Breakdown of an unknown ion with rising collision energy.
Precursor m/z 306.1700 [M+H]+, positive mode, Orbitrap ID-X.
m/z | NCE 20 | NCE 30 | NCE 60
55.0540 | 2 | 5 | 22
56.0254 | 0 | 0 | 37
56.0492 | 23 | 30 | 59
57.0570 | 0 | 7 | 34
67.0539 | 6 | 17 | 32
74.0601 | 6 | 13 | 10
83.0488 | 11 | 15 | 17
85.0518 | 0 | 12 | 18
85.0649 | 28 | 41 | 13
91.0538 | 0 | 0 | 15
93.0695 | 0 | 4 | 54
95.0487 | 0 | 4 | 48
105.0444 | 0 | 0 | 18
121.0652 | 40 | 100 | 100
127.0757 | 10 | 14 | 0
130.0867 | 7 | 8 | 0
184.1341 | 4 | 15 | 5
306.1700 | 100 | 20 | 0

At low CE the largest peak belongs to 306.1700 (C17H24NO4+); by high CE, 121.0652 (C8H9O+) is largest.
{"fragments": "184.1341 C10H18NO2+, 127.0757 C7H11O2+, 121.0652 C8H9O+, 95.0487 C6H7O+, 93.0695 C7H9+, 91.0538 C7H7+, 85.0649 C5H9O+, 85.0518 C4H7NO+", "formula": "C17H23NO4", "smiles": "CC(Oc1ccccc1)C(=O)N1CC(OCC2CCOC2)C1"}
